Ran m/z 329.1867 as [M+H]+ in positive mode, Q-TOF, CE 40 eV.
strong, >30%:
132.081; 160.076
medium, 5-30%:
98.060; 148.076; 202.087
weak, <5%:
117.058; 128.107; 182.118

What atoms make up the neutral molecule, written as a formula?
C19H24N2O3
Any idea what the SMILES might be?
C(=O)(CCN1C(=O)CCc2ccccc21)N1CCOCC1C1CC1
